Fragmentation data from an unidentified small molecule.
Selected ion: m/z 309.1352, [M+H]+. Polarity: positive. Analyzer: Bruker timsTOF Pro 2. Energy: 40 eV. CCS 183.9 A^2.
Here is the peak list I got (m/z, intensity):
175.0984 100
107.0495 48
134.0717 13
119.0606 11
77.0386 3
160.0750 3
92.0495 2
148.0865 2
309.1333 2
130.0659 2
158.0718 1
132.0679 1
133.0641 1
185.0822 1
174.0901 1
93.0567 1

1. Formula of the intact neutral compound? C17H16N4O2
2. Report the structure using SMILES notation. Cn1cnc(-c2cccc(NC(=O)Cc3ccc(O)cc3)c2)n1
